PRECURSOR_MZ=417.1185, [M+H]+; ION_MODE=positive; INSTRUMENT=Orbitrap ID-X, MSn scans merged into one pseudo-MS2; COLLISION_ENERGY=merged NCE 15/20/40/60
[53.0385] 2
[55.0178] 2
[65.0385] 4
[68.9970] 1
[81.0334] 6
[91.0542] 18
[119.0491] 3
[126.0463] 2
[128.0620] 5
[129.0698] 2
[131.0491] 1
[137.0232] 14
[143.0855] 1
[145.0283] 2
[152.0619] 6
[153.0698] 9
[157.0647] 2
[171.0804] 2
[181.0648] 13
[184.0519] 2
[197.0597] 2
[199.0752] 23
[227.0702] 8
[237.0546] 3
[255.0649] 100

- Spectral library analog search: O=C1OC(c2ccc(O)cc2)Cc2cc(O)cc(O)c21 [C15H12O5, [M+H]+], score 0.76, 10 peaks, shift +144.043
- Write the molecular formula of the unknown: C21H20O9
- Peak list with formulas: 255.0649 C15H11O4+; 227.0702 C14H11O3+; 81.0334 C5H5O+; 65.0385 C5H5+
- Neutral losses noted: C6H10O5 (an anhydrohexose) to 255.0649
- NP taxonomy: Shikimates and Phenylpropanoids; Isoflavonoids
- Canonical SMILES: O=c1c(-c2ccc(O)cc2)coc2cc(OC3OC(CO)C(O)C(O)C3O)ccc12
- Molecule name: Daidzin
- Where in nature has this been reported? Glycine max, Pueraria montana, among others
